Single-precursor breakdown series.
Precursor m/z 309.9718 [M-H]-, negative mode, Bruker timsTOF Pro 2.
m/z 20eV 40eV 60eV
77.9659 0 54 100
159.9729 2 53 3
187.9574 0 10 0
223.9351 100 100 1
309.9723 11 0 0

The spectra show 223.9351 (C6H4Cl2NO2S-) as the strongest signal at low energy, with 77.9659 (NO2S-) taking its place at high energy.
FRAGMENTS: 223.9351 C6H4Cl2NO2S-, 77.9659 NO2S-
FORMULA: C10H11Cl2NO4S
SMILES: CC(CC(=O)O)NS(=O)(=O)c1cccc(Cl)c1Cl
NAME: (3R)-3-(2,3-dichlorobenzenesulfonamido)butanoic acid
